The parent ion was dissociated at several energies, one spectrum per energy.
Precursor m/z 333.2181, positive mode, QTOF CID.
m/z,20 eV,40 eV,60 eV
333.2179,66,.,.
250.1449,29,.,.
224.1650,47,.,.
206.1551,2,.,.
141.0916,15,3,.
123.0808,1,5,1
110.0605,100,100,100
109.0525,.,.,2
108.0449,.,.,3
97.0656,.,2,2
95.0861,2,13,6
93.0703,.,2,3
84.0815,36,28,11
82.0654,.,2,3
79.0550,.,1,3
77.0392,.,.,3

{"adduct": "[M+H]+", "fragments": "224.1650 C13H22NO2+, 141.0916 C8H13O2+, 110.0605 C6H8NO+, 95.0861 C7H11+, 84.0815 C5H10N+", "formula": "C19H28N2O3", "smiles": "Cc1cnccc1OC1CCN(C(=O)CCC2CCOCC2)CC1"}
